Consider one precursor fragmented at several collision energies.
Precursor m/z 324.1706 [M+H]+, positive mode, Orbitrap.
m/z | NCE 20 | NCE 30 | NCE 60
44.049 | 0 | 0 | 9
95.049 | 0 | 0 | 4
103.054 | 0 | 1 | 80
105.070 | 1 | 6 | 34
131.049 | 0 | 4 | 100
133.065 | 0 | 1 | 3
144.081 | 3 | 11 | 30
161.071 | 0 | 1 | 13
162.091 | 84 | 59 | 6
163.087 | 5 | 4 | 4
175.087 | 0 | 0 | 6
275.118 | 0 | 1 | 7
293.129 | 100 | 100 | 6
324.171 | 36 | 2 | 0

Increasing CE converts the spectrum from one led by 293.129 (C18H17N2O2+) to one led by 131.049 (C9H7O+).
{"fragments": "293.129 C18H17N2O2+, 162.091 C10H12NO+, 161.071 C9H9N2O+, 144.081 C10H10N+, 131.049 C9H7O+, 105.070 C8H9+, 103.054 C8H7+", "formula": "C19H21N3O2", "smiles": "CNCCc1ccccc1C(=O)Nc1ccc2c(c1)CCC(=O)N2"}
